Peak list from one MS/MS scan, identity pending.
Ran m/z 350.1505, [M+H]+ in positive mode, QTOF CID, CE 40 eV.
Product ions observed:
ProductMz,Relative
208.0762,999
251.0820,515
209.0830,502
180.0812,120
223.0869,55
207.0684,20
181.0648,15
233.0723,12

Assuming [M+H]+, subtracting the adduct gives 350.1505 - 1.0073 = 349.1432 Da for the neutral.
66 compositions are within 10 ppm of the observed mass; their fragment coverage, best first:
C13H19N9OS -0.3 ppm, 100%
C20H19N3O3 +1.7 ppm, 100%
C10H17F2N9O3 +2.8 ppm, 100%
C14H20N7O2P +4.6 ppm, 100%
C13H16FN9O2 +6.1 ppm, 100%
Coverage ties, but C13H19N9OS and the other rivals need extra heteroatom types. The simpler C20H19N3O3 is right (+1.7 ppm; RDBE 13).
Peak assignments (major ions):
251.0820 C15H11N2O2+, loss of C5H9NO
223.0869 C14H11N2O+, loss of C6H9NO2
209.0830 C14H11NO+, loss of C6H9N2O2
208.0762 C14H10NO+, loss of C6H10N2O2
180.0812 C13H10N+, loss of C7H10N2O3
Assign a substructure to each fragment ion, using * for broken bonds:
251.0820 *C(=O)NC(c1cccnc1)c1cc2ccccc2o1
223.0869 *NC(c1cccnc1)c1cc2ccccc2o1
209.0830 *C(c1cccnc1)c1cc2ccccc2o1
208.0762 *C(c1cccnc1)c1cc2ccccc2o1
Compound: N'-[(1-benzofuran-2-yl)(pyridin-3-yl)methyl]-N-(cyclopropylmethyl)ethanediamide. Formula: C20H19N3O3. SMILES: O=C(NCC1CC1)C(=O)NC(c1cccnc1)c1cc2ccccc2o1.
